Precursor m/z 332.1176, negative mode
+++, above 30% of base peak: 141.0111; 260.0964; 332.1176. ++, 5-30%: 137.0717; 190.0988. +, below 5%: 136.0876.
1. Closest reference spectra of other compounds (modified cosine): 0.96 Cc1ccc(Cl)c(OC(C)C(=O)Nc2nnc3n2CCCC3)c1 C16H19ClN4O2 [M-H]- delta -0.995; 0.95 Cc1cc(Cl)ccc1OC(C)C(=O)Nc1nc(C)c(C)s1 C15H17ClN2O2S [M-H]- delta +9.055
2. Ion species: [M-H]-
3. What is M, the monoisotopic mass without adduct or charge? 333.1244
4. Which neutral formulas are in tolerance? C17H20ClN3O2 (+1.4 ppm), C14H24Cl2F3N (+3.3 ppm), C11H21F2NO8 (+4.1 ppm), C10H23NO11 (-6.7 ppm), C12H22F3NO4S (+8.1 ppm); 57 CHNOPSFCl formulas within 10 ppm
5. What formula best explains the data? C17H20ClN3O2
6. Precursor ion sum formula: C17H19ClN3O2-
7. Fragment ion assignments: 260.0964 C14H15ClN3-; 190.0988 C10H12N3O-; 141.0111 C7H6ClO-
8. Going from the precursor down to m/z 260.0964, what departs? C3H4O2
9. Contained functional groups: amide; benzene ring; pyrazole; aryl chloride
10. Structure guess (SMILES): Cc1cc(OC(C)C(=O)Nc2c3c(nn2C)CCC3)ccc1Cl
11. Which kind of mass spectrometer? Bruker timsTOF Pro 2
12. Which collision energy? 20/40/60 eV combined
13. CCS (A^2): 183.8
